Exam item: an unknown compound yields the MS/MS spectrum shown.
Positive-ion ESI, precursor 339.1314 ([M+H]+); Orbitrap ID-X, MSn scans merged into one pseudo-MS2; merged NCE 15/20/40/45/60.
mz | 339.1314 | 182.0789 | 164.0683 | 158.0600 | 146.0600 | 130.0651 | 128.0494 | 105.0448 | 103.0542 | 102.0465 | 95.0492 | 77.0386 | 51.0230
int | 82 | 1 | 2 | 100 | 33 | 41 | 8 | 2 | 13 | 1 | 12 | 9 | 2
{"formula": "C17H17F3N2O2", "groups": "amide; alcohol; benzene ring; pyridine; trifluoromethyl", "smiles": "O=C(c1cnc2ccccc2c1)N1CCCC(O)(C(F)(F)F)CC1"}
